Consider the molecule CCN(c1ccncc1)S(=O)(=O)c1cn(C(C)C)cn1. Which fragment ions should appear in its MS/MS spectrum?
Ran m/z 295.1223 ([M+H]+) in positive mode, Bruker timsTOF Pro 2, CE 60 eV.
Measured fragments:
+++ (above 30% of base peak): 107.0608
++ (5-30%): 79.0417, 80.0495, 121.0762
+ (below 5%): 78.0338, 94.0527, 95.0612
